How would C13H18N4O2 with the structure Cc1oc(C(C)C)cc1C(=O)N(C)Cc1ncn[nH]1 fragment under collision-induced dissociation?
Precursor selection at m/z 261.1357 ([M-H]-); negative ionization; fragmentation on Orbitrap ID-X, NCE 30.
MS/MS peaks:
**s above 30% of base peak** 180.1023 [C10H14NO2-]
**m 5-30%** 111.0671 [C4H7N4-] 123.0810 [C8H11O-] 137.0475 261.1349 [C13H17N4O2-]
**w below 5%** 180.0655
